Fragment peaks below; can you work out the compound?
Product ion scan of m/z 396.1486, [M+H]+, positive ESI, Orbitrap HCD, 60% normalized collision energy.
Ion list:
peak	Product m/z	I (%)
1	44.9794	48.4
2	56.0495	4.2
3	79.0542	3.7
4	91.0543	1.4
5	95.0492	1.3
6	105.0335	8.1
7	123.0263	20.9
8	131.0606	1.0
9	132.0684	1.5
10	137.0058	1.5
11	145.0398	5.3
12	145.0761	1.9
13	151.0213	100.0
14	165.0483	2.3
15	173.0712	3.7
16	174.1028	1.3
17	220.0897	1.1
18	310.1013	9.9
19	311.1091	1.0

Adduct [M+H]+ -> M = 396.1486 - 1.0073 = 395.1413 Da
Elemental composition C20H21N5O2S (-0.7 ppm, RDBE 13), picked from 60 formulas within 5 ppm.
Interpreting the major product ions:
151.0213 C8H7OS+, loss of C12H15N5O
145.0398 C8H5N2O+, loss of C12H17N3OS
123.0263 C7H7S+, loss of C13H15N5O2
105.0335 C7H5O+, loss of C13H17N5OS; benzoyl
44.9794 CHS+, loss of C19H21N5O2
Substructures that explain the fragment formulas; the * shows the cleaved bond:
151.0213 *C(=O)c1ccccc1SC
123.0263 *c1ccccc1SC
105.0335 *C(=O)c1ccccc1*
The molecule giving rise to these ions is CSc1ccccc1C(=O)N1CCN(c2ccc3nnn(C)c(=O)c3c2)CC1 (C20H21N5O2S).
